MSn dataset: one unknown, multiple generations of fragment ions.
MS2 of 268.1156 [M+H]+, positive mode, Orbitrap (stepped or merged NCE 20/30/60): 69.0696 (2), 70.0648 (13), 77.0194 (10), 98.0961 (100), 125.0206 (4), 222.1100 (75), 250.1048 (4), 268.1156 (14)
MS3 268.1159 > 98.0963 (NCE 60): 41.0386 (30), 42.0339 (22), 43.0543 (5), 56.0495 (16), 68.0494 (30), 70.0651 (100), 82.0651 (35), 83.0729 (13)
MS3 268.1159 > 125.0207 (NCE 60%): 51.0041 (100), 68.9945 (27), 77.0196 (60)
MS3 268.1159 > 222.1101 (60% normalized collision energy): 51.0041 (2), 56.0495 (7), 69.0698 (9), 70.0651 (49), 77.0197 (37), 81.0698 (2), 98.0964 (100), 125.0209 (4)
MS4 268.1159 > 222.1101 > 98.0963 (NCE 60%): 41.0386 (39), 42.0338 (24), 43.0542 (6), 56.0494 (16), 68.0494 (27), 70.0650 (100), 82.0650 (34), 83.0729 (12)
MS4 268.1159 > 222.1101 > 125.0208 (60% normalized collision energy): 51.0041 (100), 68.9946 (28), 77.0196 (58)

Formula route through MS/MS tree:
C11H17F3NO3+ -(C5H5F3O3)-> C6H12N+
C11H17F3NO3+ -(C7H13NO2)-> C4H4F3O+
C11H17F3NO3+ -(CH2O2)-> C10H15F3NO+ -(C4H3F3O)-> C6H12N+
C11H17F3NO3+ -(CH2O2)-> C10H15F3NO+ -(C6H11N)-> C4H4F3O+
{"formula": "C11H16F3NO3", "smiles": "CC1(C(=O)O)CCCN(C(=O)CCC(F)(F)F)C1"}
